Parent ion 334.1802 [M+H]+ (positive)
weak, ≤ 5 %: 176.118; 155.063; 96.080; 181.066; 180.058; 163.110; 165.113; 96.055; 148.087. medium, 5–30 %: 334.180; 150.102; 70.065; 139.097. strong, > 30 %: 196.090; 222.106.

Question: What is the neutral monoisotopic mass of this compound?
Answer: 333.1736
Question: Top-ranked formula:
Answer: C15H23N7S
Question: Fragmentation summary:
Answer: 222.106 C11H16N3S+; 196.090 C9H14N3S+; 176.118 C10H14N3+; 150.102 C8H12N3+; 139.097 C6H11N4+; 70.065 C4H8N+
Question: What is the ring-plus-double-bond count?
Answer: 8
Question: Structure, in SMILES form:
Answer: CCc1cc(N2CCN(CCn3nccn3)CC2)nc(SC)n1
Question: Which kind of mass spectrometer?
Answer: Orbitrap ID-X
Question: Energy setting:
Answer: NCE 45
